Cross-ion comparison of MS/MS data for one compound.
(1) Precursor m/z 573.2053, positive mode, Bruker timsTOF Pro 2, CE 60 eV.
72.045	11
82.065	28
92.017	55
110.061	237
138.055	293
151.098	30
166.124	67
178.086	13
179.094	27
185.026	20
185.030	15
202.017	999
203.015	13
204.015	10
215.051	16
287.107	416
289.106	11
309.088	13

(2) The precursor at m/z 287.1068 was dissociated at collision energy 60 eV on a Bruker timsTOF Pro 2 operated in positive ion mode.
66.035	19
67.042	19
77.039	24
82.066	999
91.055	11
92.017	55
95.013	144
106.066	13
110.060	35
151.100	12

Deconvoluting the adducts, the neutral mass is 286.0990 from 573.2053 as [2M+H]+, 286.0995 from 287.1068 as [M+H]+.
Elemental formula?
C12H18N2O4S
Exercise: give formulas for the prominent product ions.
from the [M+H]+ precursor, 110.060 C6H8NO+, 95.013 C5H3O2+, 92.017 C2H6NOS+, 82.066 C5H8N+
Best-matching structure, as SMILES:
C=C(C)CN(C)C(=O)c1ccc(S(=O)(=O)N(C)C)o1
Proposed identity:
5-(dimethylsulfamoyl)-N-methyl-N-(2-methylprop-2-en-1-yl)furan-2-carboxamide
